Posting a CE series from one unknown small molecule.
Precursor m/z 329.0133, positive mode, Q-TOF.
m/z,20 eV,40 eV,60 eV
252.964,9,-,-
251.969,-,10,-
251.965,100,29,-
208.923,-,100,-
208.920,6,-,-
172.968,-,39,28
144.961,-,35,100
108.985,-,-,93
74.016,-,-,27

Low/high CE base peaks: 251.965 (C8H8Cl2NO2S+) / 144.961 (C6H3Cl2+).
- Which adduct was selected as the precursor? [M+NH4]+
- Determine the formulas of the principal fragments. 251.965 C8H8Cl2NO2S+, 208.923 C6H3Cl2O2S+, 144.961 C6H3Cl2+, 108.985 C6H2Cl+, 74.016 C6H2+
- What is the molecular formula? C10H11Cl2NO4S
- Which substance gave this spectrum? (3R)-3-(2,3-dichlorobenzenesulfonamido)butanoic acid
- SMILES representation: CC(CC(=O)O)NS(=O)(=O)c1cccc(Cl)c1Cl
